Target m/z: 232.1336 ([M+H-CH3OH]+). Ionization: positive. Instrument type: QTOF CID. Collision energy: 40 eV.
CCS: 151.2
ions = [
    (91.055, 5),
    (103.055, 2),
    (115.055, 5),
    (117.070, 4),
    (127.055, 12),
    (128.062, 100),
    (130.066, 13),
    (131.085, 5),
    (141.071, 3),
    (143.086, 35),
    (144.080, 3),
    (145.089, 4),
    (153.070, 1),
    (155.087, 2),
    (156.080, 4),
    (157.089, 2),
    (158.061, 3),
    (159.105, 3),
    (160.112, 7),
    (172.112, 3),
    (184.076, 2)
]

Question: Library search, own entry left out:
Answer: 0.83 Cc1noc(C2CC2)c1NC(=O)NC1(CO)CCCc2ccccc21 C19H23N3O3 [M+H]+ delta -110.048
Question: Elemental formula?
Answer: C15H21NO3
Question: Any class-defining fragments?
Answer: 91.055 = benzyl/tropylium
Question: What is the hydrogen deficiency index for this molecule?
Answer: 6
Question: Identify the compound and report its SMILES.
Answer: C(=O)(NC1c2ccccc2CCC1C)C(OC)OC
